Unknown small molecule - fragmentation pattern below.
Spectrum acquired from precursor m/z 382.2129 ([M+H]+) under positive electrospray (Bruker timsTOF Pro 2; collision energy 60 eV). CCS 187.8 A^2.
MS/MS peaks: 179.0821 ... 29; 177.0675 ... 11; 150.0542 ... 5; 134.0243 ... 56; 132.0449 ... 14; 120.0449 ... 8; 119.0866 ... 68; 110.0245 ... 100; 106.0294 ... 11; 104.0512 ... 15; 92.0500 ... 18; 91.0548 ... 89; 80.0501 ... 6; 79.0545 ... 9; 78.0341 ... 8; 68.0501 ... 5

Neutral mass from [M+H]+: 382.2129 - 1.0073 = 381.2056 Da.
50 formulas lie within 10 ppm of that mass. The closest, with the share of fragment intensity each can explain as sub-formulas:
C22H27N3O3 +1.0 ppm, 100%
C19H28FN3O4 -2.0 ppm, 100%
C17H28ClN7O +3.2 ppm, 100%
Tied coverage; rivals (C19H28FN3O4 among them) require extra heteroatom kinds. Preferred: C22H27N3O3, +1.0 ppm, RDBE 11.
With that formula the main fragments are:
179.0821 C9H11N2O2+, loss of C13H17NO
134.0243 C7H4NO2+, loss of C15H24N2O
132.0449 C8H6NO+, loss of C14H22N2O2
119.0866 C9H11+, loss of C13H17N3O3
110.0245 C5H4NO2+, loss of C17H24N2O
104.0512 C7H6N+, loss of C15H22N2O3
92.0500 C6H6N+, loss of C16H22N2O3
Substructures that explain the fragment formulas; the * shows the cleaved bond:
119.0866 *C(C)(C)c1ccccc1
Spectrum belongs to N,N-dimethyl-5-[2-(3-methyl-3-phenylbutanoyl)-2-azabicyclo[2.1.1]hexan-5-yl]-1,3-oxazole-4-carboxamide (C22H27N3O3); structure given as CN(C)C(=O)c1ncoc1C1C2CC1N(C(=O)CC(C)(C)c1ccccc1)C2.
